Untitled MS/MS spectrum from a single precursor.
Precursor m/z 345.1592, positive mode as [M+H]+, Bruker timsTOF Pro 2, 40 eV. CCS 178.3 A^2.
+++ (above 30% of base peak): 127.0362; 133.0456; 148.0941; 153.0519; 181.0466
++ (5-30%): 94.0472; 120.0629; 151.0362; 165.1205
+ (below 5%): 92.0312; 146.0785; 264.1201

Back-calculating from [M+H]+, 345.1592 - 1.0073 yields a neutral mass of 344.1519 Da.
Mass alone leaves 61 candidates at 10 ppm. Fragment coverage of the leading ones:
C12H18F2N8O2 -0.4 ppm, 99%
C17H20F4N2O +2.2 ppm, 100%
C20H19F3N2 +5.5 ppm, 100%
While C17H20F4N2O and C20H19F3N2 explain an equal share of the peaks, the assignment goes to C17H20F4N2O (+2.2 ppm, RDBE 7).
Which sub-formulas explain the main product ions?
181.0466 C10H7F2O+, loss of C7H14F2N2
165.1205 C7H15F2N2+, loss of C10H6F2O
148.0941 C7H12F2N+, loss of C10H9F2NO
146.0785 C7H10F2N+, loss of C10H11F2NO
120.0629 C5H8F2N+, loss of C12H13F2NO
94.0472 C3H6F2N+, loss of C14H15F2NO
92.0312 C3H4F2N+, loss of C14H17F2NO
Fragment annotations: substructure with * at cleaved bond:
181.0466 *C(=O)C1CC1c1c(F)cccc1F
165.1205 *NC1CCN(CC(F)F)CC1
148.0941 *C1CCN(CC(F)F)CC1
146.0785 *C1CCN(CC(F)F)CC1
Everything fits O=C(NC1CCN(CC(F)F)CC1)C1CC1c1c(F)cccc1F, a C17H20F4N2O molecule.
